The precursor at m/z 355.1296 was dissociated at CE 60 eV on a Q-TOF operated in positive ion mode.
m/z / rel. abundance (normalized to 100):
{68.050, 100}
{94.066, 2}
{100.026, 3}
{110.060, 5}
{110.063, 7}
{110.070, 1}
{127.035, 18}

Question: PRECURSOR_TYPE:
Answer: [M+H]+
Question: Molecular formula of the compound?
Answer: C17H20F2N2O2S
Question: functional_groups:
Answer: amide, thioether, benzene ring, aryl fluoride
Question: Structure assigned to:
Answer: N-[2-(3,4-difluorophenyl)propyl]-2-{[(3,5-dimethyl-1,2-oxazol-4-yl)methyl]sulfanyl}acetamide
Question: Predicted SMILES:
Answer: Cc1noc(C)c1CSCC(=O)NCC(C)c1ccc(F)c(F)c1
